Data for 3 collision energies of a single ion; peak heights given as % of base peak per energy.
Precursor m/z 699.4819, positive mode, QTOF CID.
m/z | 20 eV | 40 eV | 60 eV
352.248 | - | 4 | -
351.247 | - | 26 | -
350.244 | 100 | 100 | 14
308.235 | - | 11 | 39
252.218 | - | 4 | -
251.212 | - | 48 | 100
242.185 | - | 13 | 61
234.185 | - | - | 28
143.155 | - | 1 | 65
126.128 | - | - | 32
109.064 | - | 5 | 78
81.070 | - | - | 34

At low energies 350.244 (C19H32N3O3+) dominates the spectrum; 251.212 (C15H27N2O+) does so at high energies.
Q: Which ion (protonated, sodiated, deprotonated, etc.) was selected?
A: [2M+H]+
Q: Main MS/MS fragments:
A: 350.244 C19H32N3O3+, 308.235 C17H30N3O2+, 251.212 C15H27N2O+, 234.185 C15H24NO+, 143.155 C8H19N2+, 126.128 C8H16N+, 109.064 C7H9O+, 81.070 C6H9+
Q: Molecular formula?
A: C19H31N3O3
Q: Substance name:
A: N-{[(1r,4r)-4-[(2-acetamidoacetamido)methyl]cyclohexyl]methyl}spiro[2.3]hexane-1-carboxamide
Q: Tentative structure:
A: CC(=O)NCC(=O)NCC1CCC(CNC(=O)C2CC23CCC3)CC1
